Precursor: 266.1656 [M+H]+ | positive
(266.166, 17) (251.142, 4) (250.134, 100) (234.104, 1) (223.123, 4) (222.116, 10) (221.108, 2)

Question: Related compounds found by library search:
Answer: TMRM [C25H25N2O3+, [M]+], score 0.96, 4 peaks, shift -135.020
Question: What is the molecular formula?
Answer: C17H19N3
Question: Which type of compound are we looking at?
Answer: Quinolines and derivatives / Benzoquinolines
Question: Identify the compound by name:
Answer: Acridine orange
Question: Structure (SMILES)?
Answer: CN(C)c1ccc2cc3ccc(N(C)C)cc3nc2c1
Question: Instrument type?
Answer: Orbitrap ID-X
Question: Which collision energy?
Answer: 60% (normalized)
